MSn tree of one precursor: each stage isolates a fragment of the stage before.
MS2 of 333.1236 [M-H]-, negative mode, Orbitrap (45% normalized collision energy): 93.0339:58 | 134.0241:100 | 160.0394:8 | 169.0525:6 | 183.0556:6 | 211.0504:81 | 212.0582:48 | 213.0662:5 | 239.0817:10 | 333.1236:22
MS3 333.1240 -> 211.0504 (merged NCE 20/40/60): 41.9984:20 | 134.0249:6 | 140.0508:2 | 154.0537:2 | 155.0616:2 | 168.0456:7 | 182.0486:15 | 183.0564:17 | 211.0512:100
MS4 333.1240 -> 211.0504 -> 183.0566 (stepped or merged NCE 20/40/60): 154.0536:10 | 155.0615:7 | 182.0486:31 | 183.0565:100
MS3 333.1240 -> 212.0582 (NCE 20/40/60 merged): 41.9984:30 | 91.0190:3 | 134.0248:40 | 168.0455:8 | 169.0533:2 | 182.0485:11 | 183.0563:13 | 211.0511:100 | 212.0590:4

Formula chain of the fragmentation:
C20H17N2O3- -(C8H10O)-> C12H7N2O2- -(CO)-> C11H7N2O-
C20H17N2O3- -(C8H9O)-> C12H8N2O2-
- Elemental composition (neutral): C20H18N2O3
- What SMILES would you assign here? O=C(Nc1cccc(OCCOc2ccccc2)c1)c1cccnc1
